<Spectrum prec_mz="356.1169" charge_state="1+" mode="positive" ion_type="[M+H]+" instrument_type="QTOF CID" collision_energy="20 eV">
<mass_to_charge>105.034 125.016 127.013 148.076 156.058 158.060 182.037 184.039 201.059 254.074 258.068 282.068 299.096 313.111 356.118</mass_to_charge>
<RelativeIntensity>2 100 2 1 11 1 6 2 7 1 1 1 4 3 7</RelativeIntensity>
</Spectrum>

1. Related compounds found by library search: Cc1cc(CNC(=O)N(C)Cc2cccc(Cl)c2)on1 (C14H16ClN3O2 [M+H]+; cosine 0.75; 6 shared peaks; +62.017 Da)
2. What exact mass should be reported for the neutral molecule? 355.1088
3. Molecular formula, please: C19H18ClN3O2
4. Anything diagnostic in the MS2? 125.016 = chlorobenzyl
5. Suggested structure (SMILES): Cc1noc(-c2ccccc2)c1NC(=O)N(C)Cc1cccc(Cl)c1
